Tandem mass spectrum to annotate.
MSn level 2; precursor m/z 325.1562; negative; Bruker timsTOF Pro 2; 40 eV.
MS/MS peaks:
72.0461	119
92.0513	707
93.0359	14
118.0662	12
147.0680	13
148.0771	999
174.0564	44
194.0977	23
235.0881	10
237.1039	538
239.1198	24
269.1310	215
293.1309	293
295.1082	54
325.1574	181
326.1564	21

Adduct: [M-H]-. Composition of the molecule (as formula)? C19H22N2O3. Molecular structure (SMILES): CCC(=O)Nc1cccc(C(=O)Nc2cccc(C(C)OC)c2)c1.
